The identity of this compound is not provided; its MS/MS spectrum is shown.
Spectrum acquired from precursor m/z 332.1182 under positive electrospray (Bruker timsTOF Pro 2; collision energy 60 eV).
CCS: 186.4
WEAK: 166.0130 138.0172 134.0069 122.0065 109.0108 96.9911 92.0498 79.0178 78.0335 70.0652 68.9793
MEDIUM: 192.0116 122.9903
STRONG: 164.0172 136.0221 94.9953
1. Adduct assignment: [M+H]+
2. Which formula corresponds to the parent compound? C15H17N5O2S
3. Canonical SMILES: Cc1nc(-c2cc(C(=O)NCc3nnc(C(C)C)[nH]3)co2)cs1
